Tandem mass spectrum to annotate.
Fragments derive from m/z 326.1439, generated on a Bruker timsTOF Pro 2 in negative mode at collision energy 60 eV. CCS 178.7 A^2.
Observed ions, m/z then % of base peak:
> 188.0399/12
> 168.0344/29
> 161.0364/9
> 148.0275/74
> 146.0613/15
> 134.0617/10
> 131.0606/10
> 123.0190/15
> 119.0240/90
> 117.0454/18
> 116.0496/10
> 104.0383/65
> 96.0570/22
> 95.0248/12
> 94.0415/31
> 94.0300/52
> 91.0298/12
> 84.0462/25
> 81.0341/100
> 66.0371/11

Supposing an [M-H]- ion, M works out to 326.1439 + 1.0073 = 327.1512 Da.
Of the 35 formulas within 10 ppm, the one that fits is C14H19F2N5O2 (+1.5 ppm, RDBE 7).
Key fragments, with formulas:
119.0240 C6H3N2O-, loss of C8H15F2N3O
94.0415 C4H4N3-, loss of C10H14F2N2O2
94.0300 C5H4NO-, loss of C9H14F2N4O
84.0462 C4H6NO-, loss of C10H12F2N4O
81.0341 C5H5O-, loss of C9H13F2N5O
Each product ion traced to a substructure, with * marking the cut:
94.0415 *N(*)c1ccn(C)n1
94.0300 *C1CCCN(*)C1=O
The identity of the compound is Cn1ccc(N2CCCC(NC(=O)NC3CC(F)(F)C3)C2=O)n1, formula C14H19F2N5O2.
